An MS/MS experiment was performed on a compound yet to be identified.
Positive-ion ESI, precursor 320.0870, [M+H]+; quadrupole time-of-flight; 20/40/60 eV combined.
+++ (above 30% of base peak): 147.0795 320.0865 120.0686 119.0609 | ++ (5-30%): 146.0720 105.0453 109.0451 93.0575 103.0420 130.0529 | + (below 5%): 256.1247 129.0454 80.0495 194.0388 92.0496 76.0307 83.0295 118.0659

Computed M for [M+H]+: 320.0870 - 1.0073 = 319.0797
Taking C15H14FN3O2S from the 64 candidates at 10 ppm (+2.0 ppm error, RDBE 10).
Assign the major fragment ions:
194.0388 C8H8N3OS+, loss of C7H7FO
130.0529 C8H6N2+, loss of C7H9FNO2S
119.0609 C7H7N2+, loss of C8H8FNO2S
109.0451 C7H6F+, loss of C8H9N3O2S; fluorobenzyl
So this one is 1-(4-fluorophenyl)-N-(6-methyl-1H-indazol-5-yl)methanesulfonamide, C15H14FN3O2S, with SMILES c1(CS(=O)(=O)Nc2cc3cn[nH]c3cc2C)ccc(F)cc1.
